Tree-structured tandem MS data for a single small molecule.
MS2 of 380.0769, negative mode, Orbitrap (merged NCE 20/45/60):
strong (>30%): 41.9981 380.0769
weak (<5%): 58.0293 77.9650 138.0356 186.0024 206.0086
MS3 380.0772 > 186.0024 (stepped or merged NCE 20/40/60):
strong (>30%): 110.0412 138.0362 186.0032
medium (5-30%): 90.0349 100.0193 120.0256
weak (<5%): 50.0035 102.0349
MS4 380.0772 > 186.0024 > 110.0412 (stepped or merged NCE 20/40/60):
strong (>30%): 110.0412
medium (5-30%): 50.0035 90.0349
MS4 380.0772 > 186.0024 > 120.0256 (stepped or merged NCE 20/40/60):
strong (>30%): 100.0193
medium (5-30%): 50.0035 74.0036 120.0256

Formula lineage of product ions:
C18H16F2NO4S- -(C8H12F2O3)-> C10H4NOS-
Adduct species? [M-H]-. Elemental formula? C18H17F2NO4S. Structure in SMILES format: O=C(CC1OCCc2ccccc21)NS(=O)(=O)Cc1cccc(F)c1F.
